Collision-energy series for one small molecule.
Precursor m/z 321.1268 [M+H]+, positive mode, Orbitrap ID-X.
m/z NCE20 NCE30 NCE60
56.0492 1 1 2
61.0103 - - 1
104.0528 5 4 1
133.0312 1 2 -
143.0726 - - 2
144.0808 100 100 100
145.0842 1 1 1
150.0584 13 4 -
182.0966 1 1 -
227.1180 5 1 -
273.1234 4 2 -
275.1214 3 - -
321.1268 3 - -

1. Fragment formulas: 150.0584 C5H12NO2S+, 144.0808 C10H10N+
2. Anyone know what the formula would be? C16H20N2O3S
3. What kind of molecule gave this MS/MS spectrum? Organic acids and derivatives > Carboxylic acids and derivatives
4. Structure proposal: CSCCC(NC(=O)Cc1c(C)[nH]c2ccccc12)C(=O)O
5. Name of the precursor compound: N-[(2-methyl-1H-indol-3-yl)acetyl]-L-methionine
